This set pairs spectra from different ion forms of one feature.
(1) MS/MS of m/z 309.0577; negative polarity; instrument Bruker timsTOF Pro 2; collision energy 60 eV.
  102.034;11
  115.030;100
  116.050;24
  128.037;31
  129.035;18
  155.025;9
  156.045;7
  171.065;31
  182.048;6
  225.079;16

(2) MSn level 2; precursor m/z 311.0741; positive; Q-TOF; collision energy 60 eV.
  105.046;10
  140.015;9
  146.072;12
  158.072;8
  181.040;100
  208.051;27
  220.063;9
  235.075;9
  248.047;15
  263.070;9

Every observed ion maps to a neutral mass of 310.0650 from 309.0577 as [M-H]-, 310.0668 from 311.0741 as [M+H]+.
Formula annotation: C13H15ClN4OS
Which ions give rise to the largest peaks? from the [M-H]- precursor, 225.079 C12H9N4O-; 171.065 C9H7N4-
Structure, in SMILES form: CSC(C)C(=O)Nc1ccc(-c2n[nH]c(C)n2)c(Cl)c1
Best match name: N-[3-chloro-4-(5-methyl-1H-1,2,4-triazol-3-yl)phenyl]-2-(methylsulfanyl)propanamide
